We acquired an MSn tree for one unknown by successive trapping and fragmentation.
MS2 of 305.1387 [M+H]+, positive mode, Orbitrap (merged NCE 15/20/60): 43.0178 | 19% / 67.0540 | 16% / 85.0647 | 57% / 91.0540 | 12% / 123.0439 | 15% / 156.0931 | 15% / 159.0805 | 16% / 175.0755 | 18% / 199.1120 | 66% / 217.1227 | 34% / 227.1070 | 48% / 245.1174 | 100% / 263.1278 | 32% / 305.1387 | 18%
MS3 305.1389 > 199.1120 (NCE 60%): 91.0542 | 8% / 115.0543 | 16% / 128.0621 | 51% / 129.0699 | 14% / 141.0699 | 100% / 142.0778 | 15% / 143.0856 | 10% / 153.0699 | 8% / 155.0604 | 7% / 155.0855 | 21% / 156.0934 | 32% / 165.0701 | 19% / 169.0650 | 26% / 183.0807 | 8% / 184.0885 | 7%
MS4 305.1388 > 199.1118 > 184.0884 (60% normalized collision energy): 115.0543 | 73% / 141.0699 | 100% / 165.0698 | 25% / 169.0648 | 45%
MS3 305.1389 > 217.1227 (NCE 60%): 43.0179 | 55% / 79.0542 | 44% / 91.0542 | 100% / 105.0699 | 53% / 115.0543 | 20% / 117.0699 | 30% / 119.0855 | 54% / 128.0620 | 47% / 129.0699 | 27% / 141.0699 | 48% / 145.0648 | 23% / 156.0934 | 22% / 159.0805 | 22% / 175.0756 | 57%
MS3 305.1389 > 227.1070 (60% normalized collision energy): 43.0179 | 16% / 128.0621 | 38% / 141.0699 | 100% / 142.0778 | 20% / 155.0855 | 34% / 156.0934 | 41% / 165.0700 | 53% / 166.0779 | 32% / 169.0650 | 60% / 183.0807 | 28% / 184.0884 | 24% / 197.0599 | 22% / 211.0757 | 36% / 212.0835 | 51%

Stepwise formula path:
C17H21O5+ -(C3H6O4)-> C14H15O+ -(CH3)-> C13H12O+
C17H21O5+ -(C3H4O3)-> C14H17O2+
C17H21O5+ -(C2H6O3)-> C15H15O2+
Q: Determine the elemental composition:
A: C17H20O5
Q: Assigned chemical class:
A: Organoheterocyclic compounds / Naphthofurans
Q: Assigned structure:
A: CC(=O)OC1c2c(C)coc2C(=O)C23OC2CCC(C)C13C
Q: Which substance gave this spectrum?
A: 1,10-Epoxydecompositin
Q: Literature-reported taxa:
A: Senecio lopezii, Kleinia grandiflora and 1 more
